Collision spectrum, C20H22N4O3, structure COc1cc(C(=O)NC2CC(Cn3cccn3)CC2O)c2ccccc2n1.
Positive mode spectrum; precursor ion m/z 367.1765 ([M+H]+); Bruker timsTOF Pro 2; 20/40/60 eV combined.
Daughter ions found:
79.055   17; 128.050   35; 130.066   52; 143.037   29; 158.061   36; 186.055   76; 349.167   48; 367.177   100
